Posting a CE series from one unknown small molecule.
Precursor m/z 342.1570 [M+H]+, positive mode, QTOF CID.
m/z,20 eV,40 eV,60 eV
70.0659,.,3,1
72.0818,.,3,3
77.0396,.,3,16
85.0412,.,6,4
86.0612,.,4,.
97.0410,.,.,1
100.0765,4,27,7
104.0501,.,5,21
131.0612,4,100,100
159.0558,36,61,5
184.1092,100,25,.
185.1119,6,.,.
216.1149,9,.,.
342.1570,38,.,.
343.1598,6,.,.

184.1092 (C8H14N3O2+) dominates at low energy and 131.0612 (C8H7N2+) at high energy.
For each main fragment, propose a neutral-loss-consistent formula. 184.1092 C8H14N3O2+; 159.0558 C9H7N2O+; 131.0612 C8H7N2+; 104.0501 C7H6N+; 100.0765 C5H10NO+; 77.0396 C6H5+. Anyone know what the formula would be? C17H19N5O3. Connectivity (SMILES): Cc1nnc(C2CN(C(=O)Cc3n[nH]c4ccccc34)CC(C)O2)o1.
